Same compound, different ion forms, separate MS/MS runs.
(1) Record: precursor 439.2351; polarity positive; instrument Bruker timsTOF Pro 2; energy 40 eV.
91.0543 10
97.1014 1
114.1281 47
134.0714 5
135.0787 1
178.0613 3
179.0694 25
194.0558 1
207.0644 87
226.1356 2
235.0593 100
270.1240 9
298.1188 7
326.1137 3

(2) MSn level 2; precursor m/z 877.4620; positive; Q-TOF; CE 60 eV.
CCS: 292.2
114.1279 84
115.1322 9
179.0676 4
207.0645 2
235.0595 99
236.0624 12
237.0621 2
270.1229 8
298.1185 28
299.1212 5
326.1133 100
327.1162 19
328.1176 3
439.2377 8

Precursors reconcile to 438.2278 from 439.2351 as [M+H]+, 438.2274 from 877.4620 as [2M+H]+.
Molecular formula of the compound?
C24H30N4O4
For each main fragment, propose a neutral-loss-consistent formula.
from the [M+H]+ precursor, 298.1188 C16H16N3O3+, 270.1240 C15H16N3O2+, 134.0714 C7H8N3+, 114.1281 C7H16N+, 91.0543 C7H7+
Structural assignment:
CC1CCCC(C)N1C(=O)Cn1nc2c(cc1=O)CN(C(=O)OCc1ccccc1)CC2
